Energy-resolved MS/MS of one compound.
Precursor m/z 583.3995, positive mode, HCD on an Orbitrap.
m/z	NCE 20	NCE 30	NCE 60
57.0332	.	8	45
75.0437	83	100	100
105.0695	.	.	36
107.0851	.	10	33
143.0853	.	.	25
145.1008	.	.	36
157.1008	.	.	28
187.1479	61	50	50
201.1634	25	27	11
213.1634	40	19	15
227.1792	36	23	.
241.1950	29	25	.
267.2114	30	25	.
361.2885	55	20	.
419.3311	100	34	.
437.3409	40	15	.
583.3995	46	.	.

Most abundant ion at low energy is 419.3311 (C30H43O+); at high energy it is 75.0437 (C3H7O2+).
Q: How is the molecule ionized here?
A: [M+H-2H2O]+
Q: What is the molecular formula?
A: C36H58O8
Q: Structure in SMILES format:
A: CC1OC(OC2CCC3(C)C(CCC4(C)C3C=CC35OCC6(CCC(C)(C)CC63)C(O)CC45C)C2(C)CO)C(O)C(O)C1O
